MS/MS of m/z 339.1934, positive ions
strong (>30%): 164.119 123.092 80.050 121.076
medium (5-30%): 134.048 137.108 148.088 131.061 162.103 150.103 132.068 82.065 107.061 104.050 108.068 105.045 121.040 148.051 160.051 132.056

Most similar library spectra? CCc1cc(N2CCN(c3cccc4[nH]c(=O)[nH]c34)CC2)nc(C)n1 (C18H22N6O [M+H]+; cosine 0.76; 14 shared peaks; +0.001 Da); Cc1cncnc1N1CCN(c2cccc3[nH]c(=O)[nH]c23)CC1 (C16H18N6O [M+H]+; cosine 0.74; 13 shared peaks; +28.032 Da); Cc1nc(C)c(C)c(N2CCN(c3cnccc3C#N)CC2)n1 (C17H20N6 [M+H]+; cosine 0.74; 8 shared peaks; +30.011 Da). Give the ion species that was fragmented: [M+H]+. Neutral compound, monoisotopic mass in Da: 338.1855. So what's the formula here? C18H22N6O. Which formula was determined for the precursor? C18H23N6O+. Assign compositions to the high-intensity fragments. 164.119 C9H14N3+; 162.103 C9H12N3+; 150.103 C8H12N3+; 148.088 C8H10N3+; 132.068 C8H8N2+; 131.061 C8H7N2+; 123.092 C7H11N2+; 121.076 C7H9N2+. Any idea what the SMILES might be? Cc1nc(C)c(C)c(N2CCN(c3cccc4[nH]c(=O)[nH]c34)CC2)n1. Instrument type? Bruker timsTOF Pro 2. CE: 60 eV. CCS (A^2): 184.3.
